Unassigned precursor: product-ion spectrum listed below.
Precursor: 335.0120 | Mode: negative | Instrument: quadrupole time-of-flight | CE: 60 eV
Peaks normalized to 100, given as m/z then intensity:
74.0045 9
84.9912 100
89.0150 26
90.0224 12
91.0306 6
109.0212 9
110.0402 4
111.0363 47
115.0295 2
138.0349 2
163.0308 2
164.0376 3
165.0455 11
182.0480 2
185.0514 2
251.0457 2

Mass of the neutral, [M-H]- basis: 335.0120 + 1.0073 = 336.0193 Da
122 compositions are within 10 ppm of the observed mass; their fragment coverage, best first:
C12H8F4N2O3S +0.3 ppm, 100%
C9H12N4O6S2 -1.6 ppm, 100%
C9H7ClF2N6O4 +2.2 ppm, 100%
C12H8F4N2O3S and C9H12N4O6S2 explain the fragments about equally well. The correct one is C12H8F4N2O3S (+0.3 ppm, RDBE 8).
Main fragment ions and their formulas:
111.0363 C5H4FN2-, loss of C7H3F3O3S
109.0212 C5H2FN2-, loss of C7H5F3O3S
91.0306 C5H3N2-, loss of C7H4F4O3S
90.0224 C5H2N2-, loss of C7H5F4O3S
89.0150 C5HN2-, loss of C7H6F4O3S
84.9912 CF3O-, loss of C11H7FN2O2S
For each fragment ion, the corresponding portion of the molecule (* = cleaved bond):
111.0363 *Nc1ncccc1F
109.0212 *Nc1ncccc1F
91.0306 *Nc1ncccc1*
90.0224 *Nc1ncccc1*
The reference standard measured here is N-(3-fluoropyridin-2-yl)-3-(trifluoromethoxy)benzene-1-sulfonamide, C12H8F4N2O3S, O=S(=O)(Nc1ncccc1F)c1cccc(OC(F)(F)F)c1.
